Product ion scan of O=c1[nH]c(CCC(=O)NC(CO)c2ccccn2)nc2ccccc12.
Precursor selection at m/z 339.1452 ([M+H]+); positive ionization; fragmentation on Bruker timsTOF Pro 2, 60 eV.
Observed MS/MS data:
tall: 173.0714 [C10H9N2O+] 93.0577 [C6H7N+]
medium: 132.0449 [C8H6NO+] 130.0655 94.0650 [C6H8N+] 155.0610 [C10H7N2+] 120.0445 [C7H6NO+] 92.0497 [C6H6N+] 122.0599 [C7H8NO+] 131.0604 [C8H7N2+] 121.0761 [C7H9N2+] 201.0671 [C11H9N2O2+]
short: 77.0387 [C6H5+] 145.0402 [C8H5N2O+] 104.0508 [C7H6N+] 144.0455 [C9H6NO+] 183.0545 [C11H7N2O+] 156.0446 [C10H6NO+] 78.0340 [C5H4N+] 119.0613 [C7H7N2+]
Collision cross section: 177.2
